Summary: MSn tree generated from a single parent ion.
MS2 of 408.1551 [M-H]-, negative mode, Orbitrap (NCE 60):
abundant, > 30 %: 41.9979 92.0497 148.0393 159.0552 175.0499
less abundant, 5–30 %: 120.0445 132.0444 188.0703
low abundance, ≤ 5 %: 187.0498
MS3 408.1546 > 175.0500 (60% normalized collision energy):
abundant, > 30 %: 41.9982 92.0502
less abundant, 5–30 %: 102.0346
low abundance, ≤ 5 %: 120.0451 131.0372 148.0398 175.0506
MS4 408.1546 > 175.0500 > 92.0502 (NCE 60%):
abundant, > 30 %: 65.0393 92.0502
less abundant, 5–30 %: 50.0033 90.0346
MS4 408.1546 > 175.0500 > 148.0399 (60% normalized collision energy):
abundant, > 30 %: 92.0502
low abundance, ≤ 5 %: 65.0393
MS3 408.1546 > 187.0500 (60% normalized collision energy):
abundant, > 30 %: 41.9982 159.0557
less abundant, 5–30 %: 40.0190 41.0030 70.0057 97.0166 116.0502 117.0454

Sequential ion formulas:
C22H22N3O5- -(C13H15NO3)-> C9H7N2O2- -(C3HNO2)-> C6H6N-
C22H22N3O5- -(C13H15NO3)-> C9H7N2O2- -(CHN)-> C8H6NO2-
C22H22N3O5- -(C12H15NO3)-> C10H7N2O2-
Question: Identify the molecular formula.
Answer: C22H23N3O5
Question: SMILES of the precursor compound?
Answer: COC(=O)C(Cc1ccccc1)NC(=O)CCC1NC(=O)c2ccccc2NC1=O
